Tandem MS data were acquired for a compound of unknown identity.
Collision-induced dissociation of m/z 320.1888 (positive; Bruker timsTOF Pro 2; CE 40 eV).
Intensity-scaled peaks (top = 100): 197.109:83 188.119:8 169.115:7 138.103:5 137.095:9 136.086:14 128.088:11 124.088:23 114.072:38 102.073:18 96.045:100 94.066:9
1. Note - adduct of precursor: [M+H]+
2. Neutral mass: 319.1808
3. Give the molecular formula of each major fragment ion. 197.109 C10H14FN2O+; 169.115 C9H14FN2+; 136.086 C7H10N3+; 114.072 C6H9FN+; 102.073 C5H9FN+; 96.045 C5H6NO+
4. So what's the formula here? C16H22FN5O
5. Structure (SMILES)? Cc1cc(CN2CC(F)CC2CNc2nc(C)ncc2C)on1
